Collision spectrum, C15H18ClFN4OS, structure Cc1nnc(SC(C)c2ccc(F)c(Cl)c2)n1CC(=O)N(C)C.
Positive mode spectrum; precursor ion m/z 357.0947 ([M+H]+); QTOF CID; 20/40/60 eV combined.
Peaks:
S (30-100%):
156.0231
M (5-30%):
128.0281 201.0810 99.0014
W (0-5%):
101.0389 121.0452 102.0459 357.0944
